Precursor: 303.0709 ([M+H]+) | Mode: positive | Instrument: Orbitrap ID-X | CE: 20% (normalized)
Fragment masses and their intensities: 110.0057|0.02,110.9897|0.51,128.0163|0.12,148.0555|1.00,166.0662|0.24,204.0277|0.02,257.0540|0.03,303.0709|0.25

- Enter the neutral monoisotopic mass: 302.0638
- What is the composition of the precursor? C14H12FN4OS+
- What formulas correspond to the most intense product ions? 128.0163 C5H6NOS+; 110.9897 C5H3OS+
- Deduce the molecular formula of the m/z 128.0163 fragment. C5H6NOS+
- Which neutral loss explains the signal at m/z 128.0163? C9H6FN3
- Formula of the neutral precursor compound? C14H11FN4OS
- IHD? 11
- Substructures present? amide; benzene ring; thiophene; aryl fluoride
- Elucidated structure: O=C(NCc1cn(-c2ccc(F)cc2)nn1)c1cccs1
